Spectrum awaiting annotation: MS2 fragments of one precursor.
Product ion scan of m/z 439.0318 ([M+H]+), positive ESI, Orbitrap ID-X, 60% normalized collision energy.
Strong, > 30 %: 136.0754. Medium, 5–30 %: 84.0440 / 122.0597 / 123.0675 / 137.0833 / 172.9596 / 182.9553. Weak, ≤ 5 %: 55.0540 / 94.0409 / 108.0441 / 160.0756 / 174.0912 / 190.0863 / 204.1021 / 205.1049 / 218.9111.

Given [M+H]+, one obtains M = 439.0318 - 1.0073 = 438.0245 Da.
Allowing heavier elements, C18H19BrN2O4S fits at -0.8 ppm (RDBE 10).
Product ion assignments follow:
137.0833 C8H11NO+, loss of C10H9BrNO3S
136.0754 C8H10NO+, loss of C10H10BrNO3S
123.0675 C7H9NO+, loss of C11H11BrNO3S
122.0597 C7H8NO+, loss of C11H12BrNO3S
84.0440 C4H6NO+, loss of C14H14BrNO3S
The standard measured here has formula C18H19BrN2O4S and structure COc1ccc(N2CC(CNS(=O)(=O)c3ccc(Br)cc3)CC2=O)cc1.
